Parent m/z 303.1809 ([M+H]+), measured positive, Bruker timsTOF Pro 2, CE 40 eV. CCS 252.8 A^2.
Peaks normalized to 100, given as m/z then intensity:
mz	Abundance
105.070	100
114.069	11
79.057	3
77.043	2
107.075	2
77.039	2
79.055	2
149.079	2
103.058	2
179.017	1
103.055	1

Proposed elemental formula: C16H22N4O2. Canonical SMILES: CCC(Cc1ccc(C)cc1)NC(=O)NCc1noc(C)n1.
